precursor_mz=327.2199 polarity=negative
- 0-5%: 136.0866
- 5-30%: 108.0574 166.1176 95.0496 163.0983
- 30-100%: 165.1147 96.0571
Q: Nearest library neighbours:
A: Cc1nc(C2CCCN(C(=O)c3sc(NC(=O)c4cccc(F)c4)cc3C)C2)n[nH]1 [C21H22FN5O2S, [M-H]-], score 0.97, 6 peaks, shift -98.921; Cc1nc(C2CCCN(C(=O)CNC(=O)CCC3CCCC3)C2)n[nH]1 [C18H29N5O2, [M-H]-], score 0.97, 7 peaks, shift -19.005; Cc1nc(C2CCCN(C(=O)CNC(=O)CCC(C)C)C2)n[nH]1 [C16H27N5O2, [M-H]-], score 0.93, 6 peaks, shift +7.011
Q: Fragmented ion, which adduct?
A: [M-H]-
Q: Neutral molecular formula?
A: C19H28N4O
Q: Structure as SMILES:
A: Cc1nc(C2CCCN(C(=O)C3C4CC5CC(C4)CC3C5)C2)n[nH]1
Q: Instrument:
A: Bruker timsTOF Pro 2
Q: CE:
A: 60 eV
Q: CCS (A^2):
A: 184.7
